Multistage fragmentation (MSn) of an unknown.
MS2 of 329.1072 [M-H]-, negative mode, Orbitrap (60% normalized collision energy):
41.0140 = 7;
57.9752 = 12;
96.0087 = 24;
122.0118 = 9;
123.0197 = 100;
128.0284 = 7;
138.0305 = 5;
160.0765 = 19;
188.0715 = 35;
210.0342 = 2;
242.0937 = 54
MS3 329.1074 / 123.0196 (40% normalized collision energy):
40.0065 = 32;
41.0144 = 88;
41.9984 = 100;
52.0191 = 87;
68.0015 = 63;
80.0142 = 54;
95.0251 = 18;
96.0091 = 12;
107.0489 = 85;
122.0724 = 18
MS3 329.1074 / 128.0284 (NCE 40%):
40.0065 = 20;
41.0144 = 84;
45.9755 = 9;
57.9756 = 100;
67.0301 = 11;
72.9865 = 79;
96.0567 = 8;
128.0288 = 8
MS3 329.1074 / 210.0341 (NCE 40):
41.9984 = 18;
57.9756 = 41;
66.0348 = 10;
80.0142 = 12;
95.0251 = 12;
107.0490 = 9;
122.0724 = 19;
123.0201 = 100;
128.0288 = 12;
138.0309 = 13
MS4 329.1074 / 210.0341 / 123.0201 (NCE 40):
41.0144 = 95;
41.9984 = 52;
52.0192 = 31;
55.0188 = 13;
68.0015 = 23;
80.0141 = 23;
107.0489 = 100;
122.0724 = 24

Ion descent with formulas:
C16H17N4O2S-, minus C11H14N2S gives C5H3N2O2-
C16H17N4O2S-, minus C12H11NO2 gives C4H6N3S-
C16H17N4O2S-, minus C8H9N gives C8H8N3O2S-, minus C3H5NS gives C5H3N2O2-
{"formula": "C16H18N4O2S", "smiles": "CCc1nnc(NC(=O)C2CC(=O)N(c3cccc(C)c3)C2)s1"}
